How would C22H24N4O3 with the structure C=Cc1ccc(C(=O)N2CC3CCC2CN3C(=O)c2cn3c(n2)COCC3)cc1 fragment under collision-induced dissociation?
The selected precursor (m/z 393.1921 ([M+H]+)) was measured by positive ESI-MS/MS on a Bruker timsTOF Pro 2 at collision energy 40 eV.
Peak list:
strong (>30%): 151.0513 [C7H7N2O2+] 131.0499 [C9H7O+]
medium (5-30%): 103.0551 [C8H7+] 107.0246 [C5H3N2O+]
weak (<5%): 245.1404 [C13H17N4O+] 169.0618 393.1921 [C22H25N4O3+]
CCS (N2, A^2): 197.6
